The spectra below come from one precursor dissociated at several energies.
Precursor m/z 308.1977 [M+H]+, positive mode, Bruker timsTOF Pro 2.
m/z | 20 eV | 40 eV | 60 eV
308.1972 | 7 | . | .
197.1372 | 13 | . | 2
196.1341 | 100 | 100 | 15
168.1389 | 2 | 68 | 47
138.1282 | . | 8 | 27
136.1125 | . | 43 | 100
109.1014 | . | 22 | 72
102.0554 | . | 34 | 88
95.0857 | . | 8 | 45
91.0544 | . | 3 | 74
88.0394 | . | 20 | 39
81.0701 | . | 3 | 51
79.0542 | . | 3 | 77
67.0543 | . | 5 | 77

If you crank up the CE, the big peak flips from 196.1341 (C11H18NO2+) to 136.1125 (C9H14N+).
{"fragments": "196.1341 C11H18NO2+; 168.1389 C10H18NO+; 138.1282 C9H16N+; 136.1125 C9H14N+; 109.1014 C8H13+; 102.0554 C4H8NO2+; 95.0857 C7H11+; 91.0544 C7H7+", "formula": "C16H25N3O3", "smiles": "CCCc1noc(CN2C(C(=O)OC)CC3CCCCC32)n1", "name": "methyl 1-[(3-propyl-1,2,4-oxadiazol-5-yl)methyl]-octahydro-1H-indole-2-carboxylate"}
